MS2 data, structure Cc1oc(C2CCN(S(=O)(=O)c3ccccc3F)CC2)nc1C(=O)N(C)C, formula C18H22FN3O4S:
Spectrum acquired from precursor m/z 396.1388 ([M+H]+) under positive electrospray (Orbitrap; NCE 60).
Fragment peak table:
strong (>30%): 191.082 158.991 164.071 94.065 242.065 188.018
medium (5-30%): 146.060 149.071 163.087 121.076 192.089 93.057 123.035 136.076 173.071 82.065
